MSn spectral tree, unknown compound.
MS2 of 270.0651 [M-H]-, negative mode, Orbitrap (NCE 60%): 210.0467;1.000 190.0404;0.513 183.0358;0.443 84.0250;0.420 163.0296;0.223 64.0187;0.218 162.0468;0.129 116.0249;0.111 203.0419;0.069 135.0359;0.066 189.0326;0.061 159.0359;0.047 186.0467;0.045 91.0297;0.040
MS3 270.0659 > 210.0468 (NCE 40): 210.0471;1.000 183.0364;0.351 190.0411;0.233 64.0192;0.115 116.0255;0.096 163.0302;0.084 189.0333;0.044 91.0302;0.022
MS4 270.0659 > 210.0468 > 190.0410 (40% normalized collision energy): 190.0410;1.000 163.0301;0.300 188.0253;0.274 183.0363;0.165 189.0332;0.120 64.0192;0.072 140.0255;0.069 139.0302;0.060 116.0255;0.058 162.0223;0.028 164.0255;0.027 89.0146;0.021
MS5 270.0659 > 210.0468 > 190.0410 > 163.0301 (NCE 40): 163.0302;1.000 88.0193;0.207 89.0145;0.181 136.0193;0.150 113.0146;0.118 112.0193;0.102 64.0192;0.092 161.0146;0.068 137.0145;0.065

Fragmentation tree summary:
C12H8F4N3- -(F3H3)-> C12H5FN3- -(FH)-> C12H4N3- -(CHN)-> C11H3N2-
Which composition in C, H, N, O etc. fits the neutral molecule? C12H9F4N3. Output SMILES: Fc1ccc2ncnc(NC3CC3C(F)(F)F)c2c1.
